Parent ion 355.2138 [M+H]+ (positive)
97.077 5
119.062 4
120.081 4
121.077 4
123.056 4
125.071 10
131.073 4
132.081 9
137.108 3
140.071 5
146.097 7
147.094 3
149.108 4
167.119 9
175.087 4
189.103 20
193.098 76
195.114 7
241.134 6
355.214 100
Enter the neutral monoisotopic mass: 354.2056
Candidate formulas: C13H26N10S (+0.7 ppm), C10H27FN10OS (-2.5 ppm), C20H26N4O2 (+2.7 ppm); 37 CHNOPSFCl formulas within 10 ppm
Elemental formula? C20H26N4O2
Formula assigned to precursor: C20H27N4O2+
Which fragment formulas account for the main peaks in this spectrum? 193.098 C10H13N2O2+; 189.103 C11H13N2O+; 125.071 C6H9N2O+
What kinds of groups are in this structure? amide, aniline nitrogen, benzene ring, imidazole
Structure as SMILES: CCn1ccnc1C1OCCC1C(=O)N1CCN(C)c2ccccc2C1
Instrument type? Bruker timsTOF Pro 2
CE: stepped 20/40/60 eV
Collision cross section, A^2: 179.7
